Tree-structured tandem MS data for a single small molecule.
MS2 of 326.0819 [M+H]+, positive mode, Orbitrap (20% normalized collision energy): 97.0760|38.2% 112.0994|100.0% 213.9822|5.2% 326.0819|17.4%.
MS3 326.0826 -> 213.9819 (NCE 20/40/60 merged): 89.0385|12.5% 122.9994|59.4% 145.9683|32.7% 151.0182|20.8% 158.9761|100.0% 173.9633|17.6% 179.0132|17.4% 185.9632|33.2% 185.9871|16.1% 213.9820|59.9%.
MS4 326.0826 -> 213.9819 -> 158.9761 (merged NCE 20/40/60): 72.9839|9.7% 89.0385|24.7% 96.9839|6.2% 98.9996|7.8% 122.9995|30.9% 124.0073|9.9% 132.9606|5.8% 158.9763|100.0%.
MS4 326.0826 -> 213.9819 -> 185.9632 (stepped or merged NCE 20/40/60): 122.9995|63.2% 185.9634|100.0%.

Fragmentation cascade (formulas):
C15H18Cl2N3O+ -(C6H12N2)-> C9H6Cl2NO+ -(C2HNO)-> C7H5Cl2+
C15H18Cl2N3O+ -(C6H12N2)-> C9H6Cl2NO+ -(CH2N)-> C8H4Cl2O+
{"formula": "C15H17Cl2N3O", "smiles": "COc1c(C(C#N)N2N=C(C)CC2(C)C)ccc(Cl)c1Cl"}
